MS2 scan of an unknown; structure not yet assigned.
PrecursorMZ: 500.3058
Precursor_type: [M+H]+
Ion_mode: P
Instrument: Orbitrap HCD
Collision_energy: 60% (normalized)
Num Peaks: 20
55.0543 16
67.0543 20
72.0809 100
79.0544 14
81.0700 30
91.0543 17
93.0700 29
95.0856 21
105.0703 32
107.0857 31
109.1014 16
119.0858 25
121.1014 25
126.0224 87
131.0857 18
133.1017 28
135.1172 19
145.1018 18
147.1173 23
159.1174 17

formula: C26H45NO6S
smiles: C12(C)CCC(O)CC1CC(O)C1C2CCC2(C)C(C(C)CCC(=O)NCCS(=O)(=O)O)CCC12
